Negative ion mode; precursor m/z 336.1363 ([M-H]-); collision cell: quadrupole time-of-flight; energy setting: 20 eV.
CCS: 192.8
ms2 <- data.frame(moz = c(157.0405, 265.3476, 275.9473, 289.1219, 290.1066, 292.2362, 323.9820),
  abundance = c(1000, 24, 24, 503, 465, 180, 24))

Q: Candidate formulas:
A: C19H19N3O3 (+2.8 ppm), C14H25FNO5P (-5.5 ppm), C19H22ClF2N (+8.0 ppm); 48 CHNOPSFCl formulas within 10 ppm
Q: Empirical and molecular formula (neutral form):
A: C19H19N3O3
Q: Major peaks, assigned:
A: 290.1066 C18H14N2O2-, 289.1219 C18H15N3O-, 157.0405 C9H5N2O-
Q: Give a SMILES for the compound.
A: N#Cc1cccc(CNC(=O)N2CCOC(c3cccc(O)c3)C2)c1
Q: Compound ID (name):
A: N-[(3-cyanophenyl)methyl]-2-(3-hydroxyphenyl)morpholine-4-carboxamide
